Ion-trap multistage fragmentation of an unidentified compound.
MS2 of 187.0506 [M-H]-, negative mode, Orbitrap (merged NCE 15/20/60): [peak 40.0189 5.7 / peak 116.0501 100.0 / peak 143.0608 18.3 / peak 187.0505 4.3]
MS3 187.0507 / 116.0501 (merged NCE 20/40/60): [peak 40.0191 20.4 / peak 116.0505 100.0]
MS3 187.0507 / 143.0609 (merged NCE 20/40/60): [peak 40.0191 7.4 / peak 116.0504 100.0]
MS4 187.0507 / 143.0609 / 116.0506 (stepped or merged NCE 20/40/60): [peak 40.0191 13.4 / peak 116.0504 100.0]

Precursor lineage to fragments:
C10H7N2O2-, minus CO2 gives C9H7N2-, minus CHN gives C8H6N-
{"formula": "C10H8N2O2", "smiles": "O=C(O)c1ccccc1-n1cccn1", "name": "2-(1H-pyrazol-1-yl)benzoic acid"}
